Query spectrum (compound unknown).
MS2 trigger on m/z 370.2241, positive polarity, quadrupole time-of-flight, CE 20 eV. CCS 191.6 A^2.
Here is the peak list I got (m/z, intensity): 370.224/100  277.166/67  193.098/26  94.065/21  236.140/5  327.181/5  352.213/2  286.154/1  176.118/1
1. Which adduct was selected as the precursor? [M+H]+
2. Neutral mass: 369.2165
3. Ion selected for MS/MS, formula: C20H28N5O2+
4. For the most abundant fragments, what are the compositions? 327.181 C18H23N4O2+; 277.166 C14H21N4O2+; 236.140 C12H18N3O2+; 193.098 C10H13N2O2+; 94.065 C6H8N+
5. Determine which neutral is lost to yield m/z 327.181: C2H5N
6. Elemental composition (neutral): C20H27N5O2
7. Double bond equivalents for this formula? 10
8. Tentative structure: CC1Cc2c(C(=O)N3CCN(Cc4cccnc4)CC3)nn(C)c2C(C)O1
